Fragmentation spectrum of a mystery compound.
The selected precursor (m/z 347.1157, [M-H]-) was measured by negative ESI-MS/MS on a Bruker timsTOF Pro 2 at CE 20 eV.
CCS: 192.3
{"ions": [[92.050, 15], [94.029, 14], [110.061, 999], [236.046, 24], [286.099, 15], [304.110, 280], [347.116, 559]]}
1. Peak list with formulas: 304.110 C18H14N3O2-; 110.061 C6H8NO-
2. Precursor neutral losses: CHNO (isocyanic acid) to 304.110
3. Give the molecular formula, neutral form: C19H16N4O3
4. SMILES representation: CN(Cc1ccco1)C(=O)Nc1ccc(Oc2cccc(C#N)c2)nc1
5. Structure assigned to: 1-[6-(3-cyanophenoxy)pyridin-3-yl]-3-[(furan-2-yl)methyl]-3-methylurea
